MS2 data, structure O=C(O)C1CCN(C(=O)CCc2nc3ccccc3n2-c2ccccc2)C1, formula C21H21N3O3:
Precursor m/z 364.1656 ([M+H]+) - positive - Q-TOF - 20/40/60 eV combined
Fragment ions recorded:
strong (>30%): 207.093 249.104 364.166
medium (5-30%): 206.085 221.108
